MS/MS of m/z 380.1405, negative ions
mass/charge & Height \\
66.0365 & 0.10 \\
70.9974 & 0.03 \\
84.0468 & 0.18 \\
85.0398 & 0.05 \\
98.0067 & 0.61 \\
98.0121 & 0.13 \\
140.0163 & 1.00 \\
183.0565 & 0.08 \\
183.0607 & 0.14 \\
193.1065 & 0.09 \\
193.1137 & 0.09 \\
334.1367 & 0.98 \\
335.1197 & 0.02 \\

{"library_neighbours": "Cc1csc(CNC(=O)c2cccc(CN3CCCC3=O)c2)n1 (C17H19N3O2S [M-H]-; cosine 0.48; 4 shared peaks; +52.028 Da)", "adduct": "[M+HCOO]-", "candidate_formulas": "C23H17N3 (+0.1 ppm), C15H21N5O2S (+2.1 ppm), C12H25ClF3N3S (+3.9 ppm), C12H22F5N3S (-9.4 ppm); 48 CHNOPSFCl formulas within 10 ppm", "formula": "C15H21N5O2S", "rdbe": "8", "groups": "urea, morpholine, pyrazole, thiazole", "smiles": "Cc1csc(C2CN(C(=O)NCCc3ccnn3C)CCO2)n1", "instrument": "Bruker timsTOF Pro 2", "collision_energy": "stepped 20/40/60 eV", "ccs": "197.7"}
